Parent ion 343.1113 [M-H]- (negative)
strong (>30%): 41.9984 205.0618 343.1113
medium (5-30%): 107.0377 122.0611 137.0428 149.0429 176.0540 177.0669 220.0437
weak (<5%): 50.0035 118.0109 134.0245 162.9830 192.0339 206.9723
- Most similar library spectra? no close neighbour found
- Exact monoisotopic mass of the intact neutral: 344.1195
- Molecular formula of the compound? C18H20N2O3S
- Fragment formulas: 220.0437 C11H10NO2S-; 205.0618 C10H9N2O3-; 177.0669 C9H9N2O2-; 176.0540 C10H10NS-; 137.0428 C8H9S-; 122.0611 C7H8NO-; 107.0377 C6H5NO-; 41.9984 CNO-
- How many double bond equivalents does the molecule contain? 10
- Write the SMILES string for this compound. COc1cccc(NC(=O)CNC(=O)c2cc3c(s2)CCCC3)c1
- Which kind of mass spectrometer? Orbitrap ID-X, MSn scans merged into one pseudo-MS2
- Collision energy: merged NCE 20/30/40/60
